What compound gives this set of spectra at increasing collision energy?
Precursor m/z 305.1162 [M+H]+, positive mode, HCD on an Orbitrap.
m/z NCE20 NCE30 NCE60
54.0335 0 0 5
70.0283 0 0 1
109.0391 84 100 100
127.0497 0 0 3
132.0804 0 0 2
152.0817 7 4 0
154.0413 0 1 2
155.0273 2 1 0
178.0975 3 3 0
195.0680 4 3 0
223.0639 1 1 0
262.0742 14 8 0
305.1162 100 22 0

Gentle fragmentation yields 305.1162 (C15H18ClN4O+) as the main ion, while stronger fragmentation makes 109.0391 (C5H5N2O+) the main ion.
1. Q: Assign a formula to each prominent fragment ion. 262.0742 C13H13ClN3O+, 109.0391 C5H5N2O+
2. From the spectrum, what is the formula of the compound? C15H17ClN4O
3. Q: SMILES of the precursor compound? Cn1nccc1C(=O)N1CCN(c2ccc(Cl)cc2)CC1
